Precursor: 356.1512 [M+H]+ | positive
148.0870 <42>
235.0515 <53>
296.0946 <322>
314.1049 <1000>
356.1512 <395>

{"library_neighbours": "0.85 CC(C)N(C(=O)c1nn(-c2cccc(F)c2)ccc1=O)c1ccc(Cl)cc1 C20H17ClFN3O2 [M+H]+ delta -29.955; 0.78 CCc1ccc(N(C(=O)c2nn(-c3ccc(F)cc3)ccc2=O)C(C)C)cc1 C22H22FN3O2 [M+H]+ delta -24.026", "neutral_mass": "355.1445", "formula": "C18H18FN5O2", "fragments": "314.1049 C15H13FN5O2+, 296.0946 C15H11FN5O+, 148.0870 C8H10N3+", "neutral_losses": "C3H6 (propene) to 314.1049", "smiles": "CC(C)N(C(=O)c1nn(-c2ccc(F)cc2)ccc1=O)c1cnn(C)c1", "instrument": "Orbitrap ID-X", "collision_energy": "20% (normalized)"}
